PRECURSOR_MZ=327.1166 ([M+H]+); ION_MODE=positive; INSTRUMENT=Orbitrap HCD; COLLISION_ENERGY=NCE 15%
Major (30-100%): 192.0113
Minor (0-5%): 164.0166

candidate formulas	C18H15F5 (-0.2 ppm), C10H20ClFN6OS (+0.4 ppm), C18H18N2O2S (+1.3 ppm), C13H21F3N2S2 (-1.5 ppm), C9H18F4N2O6 (-2.4 ppm); 31 CHNOPSFCl formulas within 5 ppm
formula	C18H18N2O2S
precursor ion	C18H19N2O2S+
fragments	192.0113 C9H6NO2S+
class	Organoheterocyclic compounds > Thienopyridines
smiles	c1csc2ccn(CC(=O)Nc3cccc(C(C)C)c3)c(=O)c12
name	2-{4-OXO-4H,5H-THIENO[3,2-C]PYRIDIN-5-YL}-N-[3-(PROPAN-2-YL)PHENYL]ACETAMIDE
